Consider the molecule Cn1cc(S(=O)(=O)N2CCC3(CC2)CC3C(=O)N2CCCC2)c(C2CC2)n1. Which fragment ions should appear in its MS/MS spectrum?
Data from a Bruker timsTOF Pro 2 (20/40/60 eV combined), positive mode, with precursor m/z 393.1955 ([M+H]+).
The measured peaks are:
1) (72.081) 35 = C4H10N+
2) (95.062) 6
3) (98.006) 16 = C4H4NS+
4) (98.060) 10 = C5H8NO+
5) (112.022) 6 = C5H6NS+
6) (121.076) 7 = C7H9N2+
7) (127.033) 9 = C5H7N2S+
8) (136.076) 8 = C8H10NO+
9) (139.033) 13 = C6H7N2S+
10) (143.028) 20 = C5H7N2OS+
11) (180.139) 8 = C11H18NO+
12) (185.039) 16
13) (187.054) 9
14) (271.112) 16 = C12H19N2O3S+
15) (322.123) 19 = C15H20N3O3S+
16) (393.196) 100 = C19H29N4O3S+
